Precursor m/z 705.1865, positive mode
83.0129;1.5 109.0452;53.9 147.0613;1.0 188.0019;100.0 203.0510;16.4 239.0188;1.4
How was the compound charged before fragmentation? [2M+H]+. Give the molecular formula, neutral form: C16H17FN2O4S. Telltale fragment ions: 109.0452 = fluorobenzyl. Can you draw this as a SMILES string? CNS(=O)(=O)c1cc(C(=O)N(Cc2cccc(F)c2)C2CC2)co1. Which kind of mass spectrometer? Bruker timsTOF Pro 2. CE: 60 eV. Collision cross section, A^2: 246.6.
